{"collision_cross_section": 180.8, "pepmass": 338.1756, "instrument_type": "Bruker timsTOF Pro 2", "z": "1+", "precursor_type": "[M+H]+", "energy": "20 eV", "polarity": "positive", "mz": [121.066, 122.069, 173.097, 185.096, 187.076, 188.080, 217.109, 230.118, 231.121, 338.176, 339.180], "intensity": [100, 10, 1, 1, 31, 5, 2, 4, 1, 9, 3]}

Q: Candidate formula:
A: C21H23NO3
Q: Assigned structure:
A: COc1ccc(CN(C)C(=O)C2CC23CCOc2ccccc23)cc1
Q: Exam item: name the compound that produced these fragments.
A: (3'R,4S)-N-[(4-methoxyphenyl)methyl]-N-methyl-2,3-dihydrospiro[1-benzopyran-4,1'-cyclopropane]-3'-carboxamide
